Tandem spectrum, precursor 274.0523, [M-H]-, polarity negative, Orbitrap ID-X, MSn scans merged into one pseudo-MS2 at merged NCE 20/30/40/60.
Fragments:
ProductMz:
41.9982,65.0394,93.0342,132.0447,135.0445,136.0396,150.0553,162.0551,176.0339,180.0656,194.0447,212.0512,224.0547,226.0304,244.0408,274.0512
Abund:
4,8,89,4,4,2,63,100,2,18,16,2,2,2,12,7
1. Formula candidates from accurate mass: C7H16ClFN3O3P (-2.2 ppm), C11H11F2NO5 (-3.5 ppm), C9H11ClFN5O2 (+3.8 ppm), C15H6FN5 (-4.2 ppm); 20 CHNOPSFCl formulas within 5 ppm
2. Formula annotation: C11H11F2NO5
3. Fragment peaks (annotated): 162.0551 C9H8NO2-, 150.0553 C8H8NO2-, 93.0342 C6H5O-
4. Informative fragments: 41.9982 = cyanate
5. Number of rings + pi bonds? 6
6. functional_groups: carboxylic acid, amide, alcohol, benzene ring
7. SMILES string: O=C(NC(CO)C(=O)O)c1ccccc1OC(F)F
